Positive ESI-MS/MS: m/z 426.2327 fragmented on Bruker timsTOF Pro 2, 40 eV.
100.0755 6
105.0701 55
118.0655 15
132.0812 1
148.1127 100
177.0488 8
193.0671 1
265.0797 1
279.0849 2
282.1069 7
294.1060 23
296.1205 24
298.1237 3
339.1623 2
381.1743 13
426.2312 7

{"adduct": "[M+H]+", "formula": "C23H31N5OS", "fragments": "296.1205 C17H18N3S+; 148.1127 C10H14N+; 105.0701 C8H9+", "groups": "tertiary amine; benzene ring; morpholine; thiophene; pyrimidine", "smiles": "Cc1sc2nc(CN3CCOCC3)nc(NCc3ccccc3CN(C)C)c2c1C"}
